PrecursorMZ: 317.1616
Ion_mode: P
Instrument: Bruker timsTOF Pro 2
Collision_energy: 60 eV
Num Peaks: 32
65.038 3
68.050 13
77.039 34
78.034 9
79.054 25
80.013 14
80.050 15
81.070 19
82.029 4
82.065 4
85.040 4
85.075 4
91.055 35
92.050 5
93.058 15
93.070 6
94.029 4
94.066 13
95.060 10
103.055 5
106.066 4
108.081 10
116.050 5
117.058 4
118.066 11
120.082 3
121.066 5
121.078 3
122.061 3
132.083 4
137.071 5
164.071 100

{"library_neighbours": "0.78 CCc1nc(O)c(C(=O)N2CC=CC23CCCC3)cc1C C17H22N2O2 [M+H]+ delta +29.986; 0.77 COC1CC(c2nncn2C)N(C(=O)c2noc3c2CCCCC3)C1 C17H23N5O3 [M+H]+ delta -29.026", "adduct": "[M+H]+", "formula": "C16H20N4O3", "precursor_ion": "C16H21N4O3+", "smiles": "Cc1nc(C2(NC(=O)c3noc4c3CCCCC4)CCC2)no1", "name": "N-[1-(5-methyl-1,2,4-oxadiazol-3-yl)cyclobutyl]-4H,5H,6H,7H,8H-cyclohepta[d][1,2]oxazole-3-carboxamide"}
